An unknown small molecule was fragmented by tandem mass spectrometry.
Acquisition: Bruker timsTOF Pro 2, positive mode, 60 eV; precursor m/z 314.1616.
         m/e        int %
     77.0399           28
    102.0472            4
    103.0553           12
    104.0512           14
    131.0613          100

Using [M+H]+, the arithmetic 314.1616 - 1.0073 gives 313.1543 Da for M.
26 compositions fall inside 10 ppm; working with C16H19N5O2 (+1.4 ppm; RDBE 10).
Fragment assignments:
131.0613 C8H7N2+, loss of C8H13N3O2
77.0399 C6H5+, loss of C10H15N5O2; phenyl
Suggested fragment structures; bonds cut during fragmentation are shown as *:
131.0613 *Cc1ccc2cn[nH]c2c1
The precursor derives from [(1H-indazol-6-yl)methyl]({[(2R,5S)-5-(3-methyl-1,2,4-oxadiazol-5-yl)oxolan-2-yl]methyl})amine (C16H19N5O2), SMILES c1(C2CCC(CNCc3ccc4cn[nH]c4c3)O2)nc(C)no1.
